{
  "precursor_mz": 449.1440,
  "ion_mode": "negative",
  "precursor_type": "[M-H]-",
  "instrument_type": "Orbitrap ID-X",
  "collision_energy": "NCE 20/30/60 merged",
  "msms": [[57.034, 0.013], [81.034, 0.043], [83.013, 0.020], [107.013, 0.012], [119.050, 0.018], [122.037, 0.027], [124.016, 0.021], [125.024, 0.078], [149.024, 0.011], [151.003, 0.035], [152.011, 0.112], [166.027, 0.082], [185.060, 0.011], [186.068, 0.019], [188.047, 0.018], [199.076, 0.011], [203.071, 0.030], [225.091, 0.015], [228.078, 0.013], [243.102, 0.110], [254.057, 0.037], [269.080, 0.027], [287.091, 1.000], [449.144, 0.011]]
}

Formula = C22H26O10
Np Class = Shikimates and Phenylpropanoids > Flavonoids > Chalcones
Name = Asebotin
Smiles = COc1cc(O)c(C(=O)CCc2ccc(O)cc2)c(OC2OC(CO)C(O)C(O)C2O)c1
